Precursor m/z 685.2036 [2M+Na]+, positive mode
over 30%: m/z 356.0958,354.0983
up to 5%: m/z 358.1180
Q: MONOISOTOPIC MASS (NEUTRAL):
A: 331.1088
Q: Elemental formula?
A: C17H18ClN3O2
Q: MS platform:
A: Bruker timsTOF Pro 2
Q: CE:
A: 40 eV
Q: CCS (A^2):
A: 244.7
